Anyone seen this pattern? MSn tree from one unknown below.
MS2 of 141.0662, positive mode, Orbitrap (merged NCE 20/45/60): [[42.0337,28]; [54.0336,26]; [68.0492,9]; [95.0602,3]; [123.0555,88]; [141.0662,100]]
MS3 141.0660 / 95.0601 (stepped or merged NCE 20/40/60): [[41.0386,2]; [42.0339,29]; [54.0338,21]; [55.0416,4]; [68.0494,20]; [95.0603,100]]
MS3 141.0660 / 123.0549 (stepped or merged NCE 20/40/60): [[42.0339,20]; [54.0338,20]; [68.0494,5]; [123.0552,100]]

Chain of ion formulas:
C6H9N2O2+, minus CH2O2 gives C5H7N2+
C6H9N2O2+, minus H2O gives C6H7N2O+
1. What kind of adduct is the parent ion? [M+H]+
2. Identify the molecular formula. C6H8N2O2
3. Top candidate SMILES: O=C(O)c1nn(C)cc1C
